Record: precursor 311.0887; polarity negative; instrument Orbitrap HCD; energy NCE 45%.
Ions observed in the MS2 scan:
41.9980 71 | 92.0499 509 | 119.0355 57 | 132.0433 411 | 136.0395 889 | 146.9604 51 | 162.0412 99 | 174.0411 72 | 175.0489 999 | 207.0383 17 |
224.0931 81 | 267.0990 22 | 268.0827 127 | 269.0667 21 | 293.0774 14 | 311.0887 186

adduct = [M-H]-
formula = C14H12N6O3
smiles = Nc1nc(=O)c2nc(CNc3ccc(C(=O)O)cc3)cnc2[nH]1
